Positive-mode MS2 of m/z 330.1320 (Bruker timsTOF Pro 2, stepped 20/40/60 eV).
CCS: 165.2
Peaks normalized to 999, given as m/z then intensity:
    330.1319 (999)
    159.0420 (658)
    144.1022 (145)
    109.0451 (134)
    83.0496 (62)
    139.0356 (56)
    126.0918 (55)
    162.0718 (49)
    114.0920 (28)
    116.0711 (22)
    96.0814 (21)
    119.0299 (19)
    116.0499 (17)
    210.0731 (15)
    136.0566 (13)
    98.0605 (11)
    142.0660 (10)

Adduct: [M+H]+
Candidate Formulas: C11H24NO8P (+2.3 ppm), C16H18F3NO3 (+2.6 ppm), C14H15F4N5 (-5.0 ppm); 51 CHNOPSFCl formulas within 10 ppm
Formula: C16H18F3NO3
Precursor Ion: C16H19F3NO3+
Smiles: O=C(Cc1ccccc1C(F)(F)F)N1CCOCC12CCOC2
